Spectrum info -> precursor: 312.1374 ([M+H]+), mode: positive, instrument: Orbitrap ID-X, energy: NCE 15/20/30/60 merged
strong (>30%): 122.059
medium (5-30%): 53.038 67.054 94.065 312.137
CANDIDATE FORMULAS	C14H21N3O3S (-0.8 ppm), C12H15F2N7O (-1.6 ppm), C8H22N7O2PS (+2.5 ppm); 17 CHNOPSFCl formulas within 5 ppm
FORMULA	C14H21N3O3S
FRAGMENTS	122.059 C7H8NO+; 94.065 C6H8N+; 67.054 C5H7+; 53.038 C4H5+
GROUPS	methoxy; tertiary amine; sulfonamide; pyridine; piperazine
SMILES	COc1ccc(CN2CCN(S(=O)(=O)C3CC3)CC2)cn1
NAME	1-(CYCLOPROPANESULFONYL)-4-[(6-METHOXYPYRIDIN-3-YL)METHYL]PIPERAZINE
